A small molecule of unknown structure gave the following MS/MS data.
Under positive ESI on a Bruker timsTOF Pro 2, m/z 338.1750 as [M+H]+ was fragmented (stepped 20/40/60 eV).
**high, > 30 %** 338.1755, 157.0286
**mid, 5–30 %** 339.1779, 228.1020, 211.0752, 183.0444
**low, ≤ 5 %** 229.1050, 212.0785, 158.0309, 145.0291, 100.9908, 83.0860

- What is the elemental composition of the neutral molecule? C16H24ClN5O
- SMILES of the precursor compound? Nc1ncnc(N2CCC(NC(=O)CC3CCCC3)CC2)c1Cl
